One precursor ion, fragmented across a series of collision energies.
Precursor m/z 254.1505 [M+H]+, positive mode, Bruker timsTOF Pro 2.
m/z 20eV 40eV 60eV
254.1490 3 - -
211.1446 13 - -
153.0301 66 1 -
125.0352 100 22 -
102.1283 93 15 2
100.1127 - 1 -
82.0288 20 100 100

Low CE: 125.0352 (C5H5N2O2+) most intense. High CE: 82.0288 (C4H4NO+) most intense.
- Peak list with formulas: 153.0301 C6H5N2O3+, 125.0352 C5H5N2O2+, 102.1283 C6H16N+, 82.0288 C4H4NO+
- What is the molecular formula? C12H19N3O3
- Can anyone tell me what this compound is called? 2-(2,4-dioxo-1,2,3,4-tetrahydropyrimidin-1-yl)-N,N-dipropylacetamide
- Give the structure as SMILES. CCCN(CCC)C(=O)Cn1ccc(=O)[nH]c1=O
